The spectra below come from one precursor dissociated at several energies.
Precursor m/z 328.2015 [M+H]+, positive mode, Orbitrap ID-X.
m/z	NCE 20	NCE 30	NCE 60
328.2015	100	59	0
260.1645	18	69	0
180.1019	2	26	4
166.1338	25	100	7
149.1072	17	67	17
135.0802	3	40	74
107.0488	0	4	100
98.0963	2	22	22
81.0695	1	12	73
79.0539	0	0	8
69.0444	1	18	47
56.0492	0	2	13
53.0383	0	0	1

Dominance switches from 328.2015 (C19H26N3O2+) to 107.0488 (C7H7O+) across the collision energy range.
{"formula": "C19H25N3O2", "smiles": "CCOc1ccc(CC(=O)NC2CCC(n3cccn3)CC2)cc1"}
